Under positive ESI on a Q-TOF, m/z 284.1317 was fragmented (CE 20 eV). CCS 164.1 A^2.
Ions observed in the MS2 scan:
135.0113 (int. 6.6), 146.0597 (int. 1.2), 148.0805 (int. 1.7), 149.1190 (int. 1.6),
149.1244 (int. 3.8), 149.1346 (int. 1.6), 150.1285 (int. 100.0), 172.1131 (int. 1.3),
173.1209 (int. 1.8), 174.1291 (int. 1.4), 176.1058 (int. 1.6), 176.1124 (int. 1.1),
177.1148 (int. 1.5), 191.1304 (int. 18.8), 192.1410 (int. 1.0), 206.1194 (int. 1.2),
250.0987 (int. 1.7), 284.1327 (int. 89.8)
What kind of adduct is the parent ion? [M+H]+
Chemical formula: C14H21NO3S
2D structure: CC(C)c1cccc(CNC(=O)CS(=O)(=O)CC)c1
